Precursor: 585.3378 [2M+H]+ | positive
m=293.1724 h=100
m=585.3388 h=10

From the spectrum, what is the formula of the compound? C13H20N6O2. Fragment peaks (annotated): 293.1724 C13H21N6O2+. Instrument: Bruker timsTOF Pro 2. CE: 20 eV. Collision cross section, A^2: 246.7.
